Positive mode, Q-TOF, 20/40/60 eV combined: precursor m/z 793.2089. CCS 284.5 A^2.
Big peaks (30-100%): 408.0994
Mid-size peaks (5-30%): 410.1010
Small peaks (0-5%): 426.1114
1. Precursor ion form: [2M+Na]+
2. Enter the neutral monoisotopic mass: 385.1096
3. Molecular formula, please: C19H19N3O4S
